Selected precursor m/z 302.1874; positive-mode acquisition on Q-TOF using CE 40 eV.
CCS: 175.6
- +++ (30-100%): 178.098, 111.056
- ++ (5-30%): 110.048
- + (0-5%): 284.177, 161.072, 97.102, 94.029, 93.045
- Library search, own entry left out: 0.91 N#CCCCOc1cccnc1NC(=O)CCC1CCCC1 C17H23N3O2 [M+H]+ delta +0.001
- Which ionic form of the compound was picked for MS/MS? [M+H]+
- Neutral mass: 301.1790
- Which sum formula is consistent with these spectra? C17H23N3O2
- Enter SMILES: n1cccc(OCCCC#N)c1NC(=O)CC1CCCCC1
